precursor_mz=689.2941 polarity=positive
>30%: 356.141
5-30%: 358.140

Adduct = [2M+Na]+
Neutral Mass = 333.1511
Formula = C17H23N3O2S
Instrument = Bruker timsTOF Pro 2
Collision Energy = 20 eV
Ccs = 263.8
